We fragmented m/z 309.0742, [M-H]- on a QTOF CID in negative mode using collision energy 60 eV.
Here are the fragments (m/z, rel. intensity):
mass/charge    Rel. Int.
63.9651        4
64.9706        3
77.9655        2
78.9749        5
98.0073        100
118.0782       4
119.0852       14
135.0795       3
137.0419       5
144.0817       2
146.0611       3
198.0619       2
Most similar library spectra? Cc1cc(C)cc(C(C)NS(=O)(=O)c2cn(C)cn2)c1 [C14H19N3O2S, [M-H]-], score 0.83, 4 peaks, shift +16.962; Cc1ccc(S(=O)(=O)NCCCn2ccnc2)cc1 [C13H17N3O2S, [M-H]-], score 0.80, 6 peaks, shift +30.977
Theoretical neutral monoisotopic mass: 310.0810
Which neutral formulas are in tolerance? C14H18N2O2S2 (+1.6 ppm), C8H15ClN6O5 (+7.2 ppm), C9H16FN4O5P (-8.9 ppm), C12H17F3N2S2 (+9.5 ppm); 64 CHNOPSFCl formulas within 10 ppm
What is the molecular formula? C14H18N2O2S2
Which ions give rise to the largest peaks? 137.0419 C8H9S-; 119.0852 C9H11-; 118.0782 C9H10-; 98.0073 C4H4NS-; 78.9749 HNO2S-
Output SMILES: O=S(=O)(NCc1cnc(C)s1)c1c(C)cc(C)cc1C
